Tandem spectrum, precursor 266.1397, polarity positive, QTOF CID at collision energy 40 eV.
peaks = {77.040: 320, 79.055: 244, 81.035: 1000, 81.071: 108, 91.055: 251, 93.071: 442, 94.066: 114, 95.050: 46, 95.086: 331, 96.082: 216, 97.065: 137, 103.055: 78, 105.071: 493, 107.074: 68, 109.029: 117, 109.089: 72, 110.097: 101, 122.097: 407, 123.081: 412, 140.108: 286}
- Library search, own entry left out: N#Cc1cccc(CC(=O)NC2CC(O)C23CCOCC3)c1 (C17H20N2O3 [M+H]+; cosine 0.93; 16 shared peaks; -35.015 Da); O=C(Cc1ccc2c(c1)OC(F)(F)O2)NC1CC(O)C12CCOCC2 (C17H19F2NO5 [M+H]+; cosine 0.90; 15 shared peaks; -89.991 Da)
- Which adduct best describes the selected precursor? [M+H]+
- Predicted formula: C14H19NO4
- Give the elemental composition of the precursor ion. C14H20NO4+
- Exercise: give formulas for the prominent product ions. 140.108 C8H14NO+; 123.081 C8H11O+; 122.097 C8H12N+; 105.071 C8H9+; 95.086 C7H11+; 93.071 C7H9+; 81.035 C5H5O+; 77.040 C6H5+
- Total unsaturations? 6
- Which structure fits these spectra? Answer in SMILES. O=C(Cc1ccoc1)NC1CC(O)C12CCOCC2
